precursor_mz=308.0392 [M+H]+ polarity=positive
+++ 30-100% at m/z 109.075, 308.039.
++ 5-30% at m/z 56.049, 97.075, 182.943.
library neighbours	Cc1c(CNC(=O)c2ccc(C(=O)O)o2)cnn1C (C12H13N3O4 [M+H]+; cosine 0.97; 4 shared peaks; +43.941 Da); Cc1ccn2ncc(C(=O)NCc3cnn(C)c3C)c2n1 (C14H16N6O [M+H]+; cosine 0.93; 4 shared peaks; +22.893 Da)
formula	C13H14BrN3O
smiles	Cc1c(CNC(=O)c2cccc(Br)c2)cnn1C
name	3-bromo-N-[(1,5-dimethyl-1H-pyrazol-4-yl)methyl]benzamide
instrument	Orbitrap ID-X
collision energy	merged NCE 15/20/60
